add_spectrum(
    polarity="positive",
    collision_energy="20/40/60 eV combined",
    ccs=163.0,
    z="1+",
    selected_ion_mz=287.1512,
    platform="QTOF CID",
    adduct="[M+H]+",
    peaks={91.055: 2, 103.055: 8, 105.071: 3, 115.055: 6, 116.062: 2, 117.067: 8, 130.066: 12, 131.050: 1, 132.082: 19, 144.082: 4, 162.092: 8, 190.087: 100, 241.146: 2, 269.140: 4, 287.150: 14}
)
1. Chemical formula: C15H18N4O2
2. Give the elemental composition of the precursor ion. C15H19N4O2+
3. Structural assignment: CCn1ncnc1CN1Cc2ccccc2C(C(=O)O)C1
